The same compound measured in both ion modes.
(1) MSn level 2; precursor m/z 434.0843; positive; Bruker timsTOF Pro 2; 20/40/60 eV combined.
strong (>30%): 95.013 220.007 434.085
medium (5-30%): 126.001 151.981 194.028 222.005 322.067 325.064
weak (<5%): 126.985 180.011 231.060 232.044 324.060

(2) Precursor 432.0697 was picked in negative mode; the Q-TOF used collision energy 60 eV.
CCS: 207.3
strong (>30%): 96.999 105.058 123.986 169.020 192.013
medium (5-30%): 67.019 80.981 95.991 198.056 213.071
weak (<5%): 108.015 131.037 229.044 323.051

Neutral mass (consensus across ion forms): 433.0770 from 434.0843 as [M+H]+, 433.0770 from 432.0697 as [M-H]-
1. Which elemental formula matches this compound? C19H19N3O5S2
2. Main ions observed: from the [M+H]+ precursor, 325.064 C17H13N2O3S+; 322.067 C14H16N3O2S2+; 220.007 C10H6NO3S+; 194.028 C9H8NO2S+; 95.013 C5H3O2+
3. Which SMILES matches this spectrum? Cc1ccc(S(=O)(=O)N(C)C)cc1NC(=O)c1ccc(NC(=O)c2ccco2)s1
